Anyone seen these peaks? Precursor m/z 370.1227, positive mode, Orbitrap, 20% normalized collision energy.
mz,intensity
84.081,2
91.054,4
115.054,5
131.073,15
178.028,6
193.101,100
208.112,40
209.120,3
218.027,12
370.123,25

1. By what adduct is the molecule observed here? [M+H]+
2. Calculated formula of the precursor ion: C19H20N3O3S+
3. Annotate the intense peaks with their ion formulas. 209.120 C15H15N+, 208.112 C15H14N+, 193.101 C15H13+, 178.028 C4H8N3O3S+, 131.073 C9H9N+, 115.054 C9H7+, 91.054 C7H7+
4. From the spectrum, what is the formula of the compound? C19H19N3O3S
5. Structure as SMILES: Cc1onc(N)c1S(=O)(=O)N1Cc2ccccc2C(c2ccccc2)C1
